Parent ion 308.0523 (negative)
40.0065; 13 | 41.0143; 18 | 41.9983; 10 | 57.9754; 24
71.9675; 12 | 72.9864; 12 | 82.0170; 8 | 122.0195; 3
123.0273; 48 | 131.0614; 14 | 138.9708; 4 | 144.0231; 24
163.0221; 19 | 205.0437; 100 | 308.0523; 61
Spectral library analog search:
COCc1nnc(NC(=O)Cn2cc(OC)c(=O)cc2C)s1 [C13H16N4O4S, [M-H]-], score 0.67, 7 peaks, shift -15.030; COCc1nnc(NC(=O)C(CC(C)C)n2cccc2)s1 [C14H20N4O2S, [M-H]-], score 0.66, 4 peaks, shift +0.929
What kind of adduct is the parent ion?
[M-H]-
Molecular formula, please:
C13H15N3O2S2
Major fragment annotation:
144.0231 C4H6N3OS-, 123.0273 C7H7S-, 57.9754 CNS-
Which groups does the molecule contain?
amide; methoxy; thioether; benzene ring
Structure, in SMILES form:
COCc1nnc(NC(=O)CSc2ccc(C)cc2)s1
MS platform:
Orbitrap ID-X, MSn scans merged into one pseudo-MS2
Collision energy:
merged NCE 20/30/40/45/60
